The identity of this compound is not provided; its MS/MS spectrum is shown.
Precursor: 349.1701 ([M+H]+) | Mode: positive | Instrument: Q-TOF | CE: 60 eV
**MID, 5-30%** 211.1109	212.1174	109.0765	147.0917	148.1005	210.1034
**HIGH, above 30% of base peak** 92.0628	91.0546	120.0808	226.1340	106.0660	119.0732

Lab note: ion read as [M+H]+, so M = 349.1701 - 1.0073 = 348.1628 Da.
Searched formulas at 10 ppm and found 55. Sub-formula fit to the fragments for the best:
C17H21F5N2 +1.0 ppm, 100%
C12H19F3N8O -1.6 ppm, 100%
C15H18F2N8 +1.7 ppm, 100%
C17H24N4O2S +2.4 ppm, 100%
C18H25N2O3P +7.3 ppm, 100%
Fragment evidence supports C17H24N4O2S and C17H21F5N2 equally; accepted formula C17H24N4O2S at +2.4 ppm with RDBE 8.
Fragment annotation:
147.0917 C9H11N2+, loss of C8H14N2O2S
120.0808 C8H10N+, loss of C9H15N3O2S
119.0732 C8H9N+, loss of C9H16N3O2S
109.0765 C6H9N2+, loss of C11H16N2O2S
106.0660 C7H8N+, loss of C10H17N3O2S
92.0628 C7H8+, loss of C10H17N4O2S
91.0546 C7H7+, loss of C10H18N4O2S; benzyl/tropylium
Putative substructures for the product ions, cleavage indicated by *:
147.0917 *Nc1ccc2c(c1)CN(C)C2
120.0808 *c1ccc2c(c1)CN(*)C2
119.0732 *c1ccc2c(c1)CN(*)C2
Identified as 3,5-diethyl-1-methyl-N-(2-methyl-2,3-dihydro-1H-isoindol-5-yl)-1H-pyrazole-4-sulfonamide (C17H24N4O2S); SMILES: CCc1nn(C)c(CC)c1S(=O)(=O)Nc1ccc2c(c1)CN(C)C2
Similar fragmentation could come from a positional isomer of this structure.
